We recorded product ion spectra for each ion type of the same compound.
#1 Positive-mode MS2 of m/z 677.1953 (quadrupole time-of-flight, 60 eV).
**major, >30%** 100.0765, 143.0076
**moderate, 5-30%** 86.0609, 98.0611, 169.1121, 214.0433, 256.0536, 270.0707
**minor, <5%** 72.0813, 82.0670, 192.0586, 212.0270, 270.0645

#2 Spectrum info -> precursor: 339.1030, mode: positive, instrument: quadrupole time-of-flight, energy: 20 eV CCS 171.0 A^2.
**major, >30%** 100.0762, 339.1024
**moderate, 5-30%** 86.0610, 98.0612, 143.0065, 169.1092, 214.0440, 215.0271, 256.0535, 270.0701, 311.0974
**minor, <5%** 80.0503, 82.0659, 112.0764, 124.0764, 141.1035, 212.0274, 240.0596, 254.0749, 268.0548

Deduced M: 338.0940 from 677.1953 as [2M+H]+, 338.0957 from 339.1030 as [M+H]+.
What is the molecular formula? C15H16ClFN4O2
Peak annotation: from the [M+H]+ precursor, 270.0701 C13H14ClFNO2+, 214.0440 C10H10ClFNO+, 143.0065 C7H5ClF+, 100.0762 C5H10NO+, 98.0612 C5H8NO+
Elucidated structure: O=C(Cc1c(F)cccc1Cl)N1CCOC(Cn2ccnn2)C1
